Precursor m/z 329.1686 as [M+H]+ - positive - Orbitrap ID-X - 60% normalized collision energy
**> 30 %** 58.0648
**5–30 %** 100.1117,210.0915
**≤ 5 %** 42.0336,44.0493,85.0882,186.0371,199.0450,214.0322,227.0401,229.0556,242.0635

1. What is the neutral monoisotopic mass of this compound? 328.1609
2. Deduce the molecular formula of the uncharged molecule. C19H24N2OS
3. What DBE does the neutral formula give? 9
4. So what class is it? Benzothiazines / Phenothiazines
5. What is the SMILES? COc1ccc2c(c1)N(CC(C)CN(C)C)c1ccccc1S2
6. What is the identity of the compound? Levomepromazine
